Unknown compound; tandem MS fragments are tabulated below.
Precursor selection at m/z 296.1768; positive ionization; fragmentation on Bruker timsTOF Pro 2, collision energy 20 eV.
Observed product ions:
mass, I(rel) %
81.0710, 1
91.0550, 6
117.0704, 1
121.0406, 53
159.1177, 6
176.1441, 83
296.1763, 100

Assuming [M+H]+, what neutral mass results? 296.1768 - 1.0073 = 295.1695 Da.
Within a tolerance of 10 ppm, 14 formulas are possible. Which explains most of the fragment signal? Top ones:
C15H22FN3O2 -0.3 ppm, 100%
C10H23ClFN7 +2.6 ppm, 96%
C18H21N3O +3.6 ppm, 100%
C15H25N3OS -7.8 ppm, 100%
C11H18FN9 +8.8 ppm, 65%
Tied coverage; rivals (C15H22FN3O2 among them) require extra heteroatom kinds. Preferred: C18H21N3O, +3.6 ppm, RDBE 10.
So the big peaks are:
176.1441 C12H18N+, loss of C6H4N2O
159.1177 C12H15+, loss of C6H7N3O
121.0406 C6H5N2O+, loss of C12H17N
91.0550 C7H7+, loss of C11H15N3O; benzyl/tropylium
Fragment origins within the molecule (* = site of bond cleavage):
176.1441 *N1CCCCCC1c1ccccc1
159.1177 *CCCCCC(*)c1ccccc1
121.0406 *C(=O)Nc1cccnc1
91.0550 *C(*)c1ccccc1
Taken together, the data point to O=C(Nc1cccnc1)N1CCCCCC1c1ccccc1 (C18H21N3O).
